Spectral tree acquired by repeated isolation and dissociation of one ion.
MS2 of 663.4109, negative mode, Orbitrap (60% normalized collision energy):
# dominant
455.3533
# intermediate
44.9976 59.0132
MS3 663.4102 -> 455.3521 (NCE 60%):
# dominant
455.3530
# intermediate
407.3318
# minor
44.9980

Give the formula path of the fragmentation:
C37H59O10- -(C7H12O7)-> C30H47O3-
Q: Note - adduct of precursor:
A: [M+HCOO]-
Q: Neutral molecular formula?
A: C36H58O8
Q: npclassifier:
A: Terpenoids; Triterpenoids
Q: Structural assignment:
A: CC1(C)CCC2(C(=O)OC3OC(CO)C(O)C(O)C3O)CCC3(C)C(=CCC4C5(C)CCC(O)C(C)(C)C5CCC43C)C2C1
